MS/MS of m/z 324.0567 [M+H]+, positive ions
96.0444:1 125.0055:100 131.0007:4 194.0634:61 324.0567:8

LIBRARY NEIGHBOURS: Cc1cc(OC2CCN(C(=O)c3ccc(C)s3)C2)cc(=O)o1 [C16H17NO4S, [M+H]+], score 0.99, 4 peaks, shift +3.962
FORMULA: C14H14ClN3O2S
GROUPS: amide; pyrrolidine; thiophene; pyrimidine; aryl chloride
SMILES: Cc1csc(C(=O)N2CCC(Oc3ncc(Cl)cn3)C2)c1
INSTRUMENT: Orbitrap ID-X
COLLISION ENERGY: NCE 20%
